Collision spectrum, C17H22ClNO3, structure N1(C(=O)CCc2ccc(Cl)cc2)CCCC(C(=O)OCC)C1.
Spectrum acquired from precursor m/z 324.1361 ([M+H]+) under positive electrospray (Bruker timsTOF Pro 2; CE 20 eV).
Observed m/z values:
84.0808 ... 15 <C5H10N+> | 112.0762 ... 37 <C6H10NO+> | 139.0313 ... 4 <C8H8Cl+> | 158.1182 ... 100 <C8H16NO2+> | 250.0995 ... 27 <C14H17ClNO+> | 278.0945 ... 52 <C15H17ClNO2+> | 324.1365 ... 91 <C17H23ClNO3+>
Collision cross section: 166.7
